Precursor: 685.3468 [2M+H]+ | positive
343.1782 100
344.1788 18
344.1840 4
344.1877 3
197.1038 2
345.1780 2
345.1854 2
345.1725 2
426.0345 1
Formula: C18H22N4O3
Smiles: CCc1cccc(CC(=O)NC2CC(C(=O)O)CC2n2ccnn2)c1
Instrument: Bruker timsTOF Pro 2
Collision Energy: 20 eV
Ccs: 252.1
